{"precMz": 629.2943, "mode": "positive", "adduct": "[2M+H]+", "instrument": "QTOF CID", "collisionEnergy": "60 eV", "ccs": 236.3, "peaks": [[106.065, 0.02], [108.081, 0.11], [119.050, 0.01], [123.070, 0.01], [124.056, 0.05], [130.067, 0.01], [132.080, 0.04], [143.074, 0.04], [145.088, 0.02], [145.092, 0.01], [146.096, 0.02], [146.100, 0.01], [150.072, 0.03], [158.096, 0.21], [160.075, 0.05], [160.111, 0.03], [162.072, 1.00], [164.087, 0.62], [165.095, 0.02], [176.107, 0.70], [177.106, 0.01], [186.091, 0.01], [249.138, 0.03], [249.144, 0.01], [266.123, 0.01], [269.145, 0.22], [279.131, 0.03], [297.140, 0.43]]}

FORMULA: C18H19FN2O2
FRAGMENTS: 176.107 C11H14NO+; 164.087 C10H11FN+; 162.072 C10H9FN+
SMILES: O=C1C(Nc2cccc(CO)c2)CCCN1c1ccccc1F
